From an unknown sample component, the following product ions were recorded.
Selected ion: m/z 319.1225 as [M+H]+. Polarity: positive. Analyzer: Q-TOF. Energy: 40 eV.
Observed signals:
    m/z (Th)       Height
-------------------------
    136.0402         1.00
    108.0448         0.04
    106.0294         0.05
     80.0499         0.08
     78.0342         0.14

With [M+H]+ as the ion type, we get M = 319.1225 - 1.0073 = 318.1152.
Searched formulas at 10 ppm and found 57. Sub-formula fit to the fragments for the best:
C15H18N4O2S +0.6 ppm, 100%
C10H19ClN8S +3.2 ppm, 100%
C12H16F2N4O4 +4.0 ppm, 100%
C11H18N4O7 -7.3 ppm, 100%
Coverage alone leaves C15H18N4O2S and C11H18N4O7 tied. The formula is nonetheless C15H18N4O2S (+0.6 ppm, RDBE 9).
Fragment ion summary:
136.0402 C7H6NO2+, loss of C8H13N3S
108.0448 C6H6NO+, loss of C9H13N3OS
106.0294 C6H4NO+, loss of C9H15N3OS
80.0499 C5H6N+, loss of C10H13N3O2S
78.0342 C5H4N+, loss of C10H15N3O2S
Fragments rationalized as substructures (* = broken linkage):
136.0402 *C(=O)c1cccnc1OC
108.0448 *c1cccnc1OC
106.0294 *c1cccnc1OC
80.0499 *c1cccnc1*
The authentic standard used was 1-(2-methoxypyridine-3-carbonyl)-4-(4-methyl-1,3-thiazol-2-yl)piperazine, C15H18N4O2S, SMILES COc1ncccc1C(=O)N1CCN(c2nc(C)cs2)CC1.
